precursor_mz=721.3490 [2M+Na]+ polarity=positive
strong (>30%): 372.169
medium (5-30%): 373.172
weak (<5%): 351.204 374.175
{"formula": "C18H24FN3O3", "instrument": "Bruker timsTOF Pro 2", "collision_energy": "20 eV", "ccs": "254.2"}
